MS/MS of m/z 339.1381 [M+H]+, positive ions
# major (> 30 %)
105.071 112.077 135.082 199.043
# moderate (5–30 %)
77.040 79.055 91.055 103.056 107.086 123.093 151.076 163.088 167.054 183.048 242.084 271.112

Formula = C16H22N2O4S
Diagnostic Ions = 77.040 = phenyl
Smiles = COc1c(C)cc(S(=O)(=O)N2CCN(C(=O)C3CC3)C2)cc1C
Instrument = Bruker timsTOF Pro 2
Collision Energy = 40 eV
Ccs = 182.9
